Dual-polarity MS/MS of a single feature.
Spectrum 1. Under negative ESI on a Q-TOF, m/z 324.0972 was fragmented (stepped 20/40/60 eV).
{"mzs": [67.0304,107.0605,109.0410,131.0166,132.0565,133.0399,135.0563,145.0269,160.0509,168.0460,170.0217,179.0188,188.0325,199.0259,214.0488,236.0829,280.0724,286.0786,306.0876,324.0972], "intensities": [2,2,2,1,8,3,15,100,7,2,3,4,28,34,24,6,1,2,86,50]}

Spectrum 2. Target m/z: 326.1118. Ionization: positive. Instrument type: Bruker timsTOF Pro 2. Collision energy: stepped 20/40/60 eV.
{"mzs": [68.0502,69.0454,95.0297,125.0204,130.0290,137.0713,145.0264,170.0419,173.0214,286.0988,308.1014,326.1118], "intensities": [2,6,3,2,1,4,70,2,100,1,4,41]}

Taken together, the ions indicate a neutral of 325.1045 from 324.0972 as [M-H]-; 325.1045 from 326.1118 as [M+H]+.
Write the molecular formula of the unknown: C15H14F3N3O2. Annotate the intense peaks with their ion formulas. from the [M-H]- precursor, 306.0876 C15H11F3N3O-; 214.0488 C10H7F3NO-; 199.0259 C9H4F3NO-; 188.0325 C8H5F3NO-; 145.0269 C7H4F3-. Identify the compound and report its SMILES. C1(NC(=O)c2ccccc2C(F)(F)F)CC(O)C1n1cccn1. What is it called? N-[(1S,2R,3R)-3-hydroxy-2-(1H-pyrazol-1-yl)cyclobutyl]-2-(trifluoromethyl)benzamide.
